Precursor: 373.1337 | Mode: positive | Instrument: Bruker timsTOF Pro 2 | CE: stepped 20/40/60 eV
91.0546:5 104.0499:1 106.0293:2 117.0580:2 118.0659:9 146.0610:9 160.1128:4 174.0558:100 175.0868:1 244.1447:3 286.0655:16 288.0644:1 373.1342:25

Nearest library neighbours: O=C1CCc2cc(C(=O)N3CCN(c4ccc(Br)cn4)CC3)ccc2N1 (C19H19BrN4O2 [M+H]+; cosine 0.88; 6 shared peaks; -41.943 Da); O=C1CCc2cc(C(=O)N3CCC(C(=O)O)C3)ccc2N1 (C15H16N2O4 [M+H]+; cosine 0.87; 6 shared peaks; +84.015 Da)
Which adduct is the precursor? [M+H]+
Candidate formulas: C9H20F4N4O7 (-1.0 ppm), C18H20N4O3S (+2.2 ppm), C21H22FO3P (-7.1 ppm); 113 CHNOPSFCl formulas within 10 ppm
From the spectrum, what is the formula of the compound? C18H20N4O3S
What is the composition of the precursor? C18H21N4O3S+
Identify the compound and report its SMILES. O=C1CCc2cc(C(=O)Nc3nc(CN4CCOCC4)cs3)ccc2N1
